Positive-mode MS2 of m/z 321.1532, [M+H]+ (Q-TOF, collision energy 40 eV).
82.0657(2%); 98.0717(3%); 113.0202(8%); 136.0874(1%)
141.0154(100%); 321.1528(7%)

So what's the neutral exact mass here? 320.1449. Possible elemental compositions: C13H19F3N4O2 (-0.3 ppm), C16H18F2N4O (+3.3 ppm), C19H17FN4 (+6.9 ppm), C13H24F4O2S (+8.2 ppm); 34 CHNOPSFCl formulas within 10 ppm. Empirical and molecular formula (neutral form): C16H18F2N4O. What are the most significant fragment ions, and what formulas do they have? 141.0154 C7H3F2O+, 113.0202 C6H3F2+. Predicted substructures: amide; benzene ring; piperidine; aryl fluoride. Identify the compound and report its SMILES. C1(c2nncn2CC)CCN(C(=O)c2cc(F)ccc2F)CC1.
